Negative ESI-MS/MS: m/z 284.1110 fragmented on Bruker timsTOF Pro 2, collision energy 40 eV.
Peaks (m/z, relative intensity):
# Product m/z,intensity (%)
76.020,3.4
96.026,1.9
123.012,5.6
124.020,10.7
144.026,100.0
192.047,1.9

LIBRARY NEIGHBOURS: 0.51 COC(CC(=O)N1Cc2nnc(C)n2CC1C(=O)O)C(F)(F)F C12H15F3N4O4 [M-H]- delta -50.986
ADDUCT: [M-H]-
CANDIDATE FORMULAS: C11H18F3NO4 (-1.8 ppm), C14H17F2NO3 (+2.2 ppm), C10H16FN7S (+3.8 ppm), C9H18ClF2N5O (+5.2 ppm), C7H20FN7S2 (-8.0 ppm); 24 CHNOPSFCl formulas within 10 ppm
FORMULA: C14H17F2NO3
FRAGMENTS: 124.020 C6H3FNO-, 123.012 C6H2FNO-
GROUPS: amide, phenol, benzene ring, aryl fluoride
SMILES: CCOC1CC(CC(=O)Nc2c(O)cc(F)cc2F)C1
